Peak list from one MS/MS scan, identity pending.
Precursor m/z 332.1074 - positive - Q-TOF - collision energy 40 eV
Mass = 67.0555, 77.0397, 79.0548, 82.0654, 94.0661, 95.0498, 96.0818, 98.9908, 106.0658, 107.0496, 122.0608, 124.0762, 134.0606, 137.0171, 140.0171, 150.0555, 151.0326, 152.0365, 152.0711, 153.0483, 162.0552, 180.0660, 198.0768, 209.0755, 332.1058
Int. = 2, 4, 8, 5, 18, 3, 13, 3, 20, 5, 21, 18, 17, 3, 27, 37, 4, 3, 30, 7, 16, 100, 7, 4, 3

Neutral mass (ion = [M+H]+): 332.1074 - 1.0073 = 331.1001 Da.
Of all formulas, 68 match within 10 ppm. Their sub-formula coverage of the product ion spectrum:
C13H18FN3O4S -0.2 ppm, 100%
C14H22NO4PS -1.8 ppm, 100%
C16H17N3O3S +3.2 ppm, 100%
C14H19FNO5P +4.9 ppm, 99%
No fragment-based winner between C16H17N3O3S and C13H18FN3O4S; C16H17N3O3S is assigned (+3.2 ppm, RDBE 10).
Annotated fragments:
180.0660 C9H10NO3+, loss of C7H8N2S
152.0711 C8H10NO2+, loss of C8H8N2OS
150.0555 C8H8NO2+, loss of C8H10N2OS
124.0762 C7H10NO+, loss of C9H8N2O2S
122.0608 C7H8NO+, loss of C9H10N2O2S
106.0658 C7H8N+, loss of C9H10N2O3S
94.0661 C6H8N+, loss of C10H10N2O3S
Substructure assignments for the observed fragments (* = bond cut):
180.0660 *C(=O)c1coc(C2CCOCC2)n1
152.0711 *c1coc(C2CCOCC2)n1
150.0555 *c1coc(C2CCOCC2)n1
Compound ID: 2-(oxan-4-yl)-4-{1H,2H,3H-pyrido[2,3-b][1,4]thiazine-1-carbonyl}-1,3-oxazole; molecular formula C16H17N3O3S; SMILES O=C(c1coc(C2CCOCC2)n1)N1CCSc2ncccc21
